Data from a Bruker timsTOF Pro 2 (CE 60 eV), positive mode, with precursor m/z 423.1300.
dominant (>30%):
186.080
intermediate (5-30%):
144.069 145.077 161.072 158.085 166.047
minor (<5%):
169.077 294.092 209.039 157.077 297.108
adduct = [M+H]+
candidate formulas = C19H20F2N4O3S (+0.7 ppm), C12H21ClFN10O2P (-7.6 ppm), C17H28FN2O3PS2 (-8.5 ppm), C26H18N2O4 (-9.3 ppm); 230 CHNOPSFCl formulas within 10 ppm
formula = C19H20F2N4O3S
fragments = 166.047 C9H6F2N+
rdbe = 11
groups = amide, sulfonamide, benzene ring, imidazole, aryl fluoride
smiles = CN(C)S(=O)(=O)c1ccc2c(c1)nc(CCC(=O)Nc1ccc(F)c(F)c1)n2C
